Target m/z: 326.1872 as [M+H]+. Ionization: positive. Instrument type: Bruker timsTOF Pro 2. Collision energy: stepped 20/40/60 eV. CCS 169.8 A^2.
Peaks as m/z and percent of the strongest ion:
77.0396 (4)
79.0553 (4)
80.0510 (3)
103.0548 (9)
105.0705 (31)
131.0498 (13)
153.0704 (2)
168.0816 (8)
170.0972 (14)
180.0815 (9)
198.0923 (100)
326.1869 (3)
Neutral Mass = 325.1790
Formula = C19H23N3O2
Precursor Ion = C19H24N3O2+
Fragments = 198.0923 C13H12NO+, 180.0815 C13H10N+, 170.0972 C12H12N+, 168.0816 C12H10N+, 105.0705 C8H9+, 103.0548 C8H7+, 79.0553 C6H7+, 77.0396 C6H5+
Groups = amide, lactam, benzene ring
Smiles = CC1NC(=O)CCC1NC(=O)c1cccn1CCc1ccccc1
